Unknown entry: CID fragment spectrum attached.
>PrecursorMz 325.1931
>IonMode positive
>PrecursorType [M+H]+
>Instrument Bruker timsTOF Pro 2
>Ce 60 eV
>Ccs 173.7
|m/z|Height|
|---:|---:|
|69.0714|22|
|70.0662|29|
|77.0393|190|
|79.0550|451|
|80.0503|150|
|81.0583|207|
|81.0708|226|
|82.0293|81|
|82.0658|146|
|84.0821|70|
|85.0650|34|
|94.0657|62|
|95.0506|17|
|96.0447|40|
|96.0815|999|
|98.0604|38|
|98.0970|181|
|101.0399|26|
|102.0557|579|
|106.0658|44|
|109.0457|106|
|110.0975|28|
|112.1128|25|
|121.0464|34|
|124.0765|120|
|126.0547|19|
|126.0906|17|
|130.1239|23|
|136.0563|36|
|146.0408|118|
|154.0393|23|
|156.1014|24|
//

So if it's [M+H]+, the molecule itself is 325.1931 - 1.0073 = 324.1858 Da.
28 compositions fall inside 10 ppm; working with C17H25FN2O3 (+2.8 ppm; RDBE 6).
Assigned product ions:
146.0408 C9H5FN+, loss of C8H21NO3
109.0457 C7H6F+, loss of C10H20N2O3; fluorobenzyl
102.0557 C4H8NO2+, loss of C13H18FNO
98.0970 C6H12N+, loss of C11H14FNO3
96.0815 C6H10N+, loss of C11H16FNO3
82.0658 C5H8N+, loss of C12H18FNO3
82.0293 C4H4NO+, loss of C13H22FNO2
81.0708 C6H9+, loss of C11H17FN2O3
81.0583 C5H7N+, loss of C12H19FNO3
Identification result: N-[2-(4-fluorophenyl)-2-methoxyethyl]-3-(methoxymethyl)piperidine-1-carboxamide (C17H25FN2O3) with SMILES COCC1CCCN(C(=O)NCC(OC)c2ccc(F)cc2)C1.
Stereochemistry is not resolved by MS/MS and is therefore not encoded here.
